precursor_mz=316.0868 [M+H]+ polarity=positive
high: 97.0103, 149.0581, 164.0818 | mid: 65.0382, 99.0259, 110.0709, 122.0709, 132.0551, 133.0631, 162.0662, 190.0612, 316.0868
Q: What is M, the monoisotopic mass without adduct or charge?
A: 315.0790
Q: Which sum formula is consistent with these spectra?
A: C14H13N5O2S
Q: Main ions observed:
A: 99.0259 C5H7S+; 97.0103 C5H5S+
Q: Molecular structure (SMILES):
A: COc1cc(NC(=O)Cc2cccs2)cc(-n2cnnn2)c1
Q: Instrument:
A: Orbitrap ID-X
Q: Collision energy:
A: NCE 20/30/60 merged
